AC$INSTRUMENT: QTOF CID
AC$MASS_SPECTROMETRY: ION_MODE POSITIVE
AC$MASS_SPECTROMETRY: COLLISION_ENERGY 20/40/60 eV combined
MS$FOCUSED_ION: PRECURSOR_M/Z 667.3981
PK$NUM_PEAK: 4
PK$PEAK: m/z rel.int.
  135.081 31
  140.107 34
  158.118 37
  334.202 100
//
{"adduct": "[2M+H]+", "formula": "C19H27NO4", "fragments": "334.202 C19H28NO4+; 158.118 C8H16NO2+; 140.107 C8H14NO+; 135.081 C9H11O+", "smiles": "COc1ccccc1C(C)CC(=O)N1CCCCC1CCC(=O)O", "name": "3-{1-[3-(2-methoxyphenyl)butanoyl]piperidin-2-yl}propanoic acid"}
